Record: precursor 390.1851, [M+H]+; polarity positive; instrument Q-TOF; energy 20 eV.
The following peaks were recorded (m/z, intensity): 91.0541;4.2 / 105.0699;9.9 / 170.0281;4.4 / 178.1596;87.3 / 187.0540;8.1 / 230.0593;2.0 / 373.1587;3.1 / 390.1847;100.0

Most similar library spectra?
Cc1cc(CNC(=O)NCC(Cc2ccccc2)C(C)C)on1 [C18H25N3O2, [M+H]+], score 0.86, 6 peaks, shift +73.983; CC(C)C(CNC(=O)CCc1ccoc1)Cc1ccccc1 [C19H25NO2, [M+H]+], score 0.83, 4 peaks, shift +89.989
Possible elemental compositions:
C20H27N3O3S (+1.3 ppm), C15H34Cl2N3O2P (+3.2 ppm), C16H27N3O8 (-5.1 ppm), C20H24FN3O4 (+7.0 ppm); 89 CHNOPSFCl formulas within 10 ppm
Q: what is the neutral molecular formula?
C20H27N3O3S
Precursor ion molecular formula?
C20H28N3O3S+
Name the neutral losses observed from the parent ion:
H3N (ammonia) to 373.1587
From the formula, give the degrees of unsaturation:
9
2D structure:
CC(C)C(CNC(=O)NCc1cccc(S(N)(=O)=O)c1)Cc1ccccc1
Substance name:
1-(2-benzyl-3-methylbutyl)-3-[(3-sulfamoylphenyl)methyl]urea
